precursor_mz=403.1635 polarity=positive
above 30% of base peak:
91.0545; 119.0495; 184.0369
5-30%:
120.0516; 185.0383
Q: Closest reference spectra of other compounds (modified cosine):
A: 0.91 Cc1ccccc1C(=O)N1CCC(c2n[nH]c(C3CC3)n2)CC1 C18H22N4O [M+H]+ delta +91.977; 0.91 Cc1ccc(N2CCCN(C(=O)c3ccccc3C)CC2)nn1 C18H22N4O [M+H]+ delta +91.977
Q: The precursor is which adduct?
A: [M+Na]+
Q: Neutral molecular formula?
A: C22H24N2O4
Q: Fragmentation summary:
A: 184.0369 C9H7NNaO2+; 119.0495 C8H7O+; 91.0545 C7H7+
Q: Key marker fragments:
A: 91.0545 = benzyl/tropylium
Q: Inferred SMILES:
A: O=C(OCc1cccc(C(=O)N2CCCCC2)c1)c1cc2c([nH]c1=O)CCC2
Q: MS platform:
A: Bruker timsTOF Pro 2
Q: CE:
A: 60 eV
Q: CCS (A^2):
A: 198.6
